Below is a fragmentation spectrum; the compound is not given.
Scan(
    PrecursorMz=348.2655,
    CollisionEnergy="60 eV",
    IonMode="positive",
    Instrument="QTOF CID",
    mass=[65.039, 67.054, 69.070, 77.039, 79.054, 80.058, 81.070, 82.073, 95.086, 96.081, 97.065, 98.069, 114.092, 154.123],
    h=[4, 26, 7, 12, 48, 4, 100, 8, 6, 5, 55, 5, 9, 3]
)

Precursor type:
[M+H]+
Calc. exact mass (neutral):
347.2573
Deduce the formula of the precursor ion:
C20H34N3O2+
Exercise: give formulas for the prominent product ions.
97.065 C6H9O+; 81.070 C6H9+; 79.054 C6H7+
Identify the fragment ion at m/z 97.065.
C6H9O+
Lost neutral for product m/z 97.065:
C14H25N3O
Molecular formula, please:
C20H33N3O2
Unsaturation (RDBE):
6
Groups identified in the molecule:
secondary amine
Please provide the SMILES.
CC(C)c1noc(C(NC2CCCC(C3CC3)C2)C2CCOCC2)n1
